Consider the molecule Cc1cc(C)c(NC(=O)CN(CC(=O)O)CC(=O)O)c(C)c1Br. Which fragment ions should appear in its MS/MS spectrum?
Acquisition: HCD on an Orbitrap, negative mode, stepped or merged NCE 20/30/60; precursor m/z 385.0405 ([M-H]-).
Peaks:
65.9981 <29> C3NO-
78.9184 <1000> Br-
100.0401 <50> C4H6NO2-
128.0350 <28> C5H6NO3-
212.0075 <64> C9H11BrN-
279.0489 <75> C13H16BrN2-
281.0285 <42> C12H14BrN2O-
295.0436 <80> C13H16BrN2O-
297.0593 <403> C13H18BrN2O-
307.0074 <399> C13H12BrN2O2-
341.0488 <163> C14H18BrN2O3-
367.0281 <546> C15H16BrN2O4-
385.0388 <396> C15H18BrN2O5-
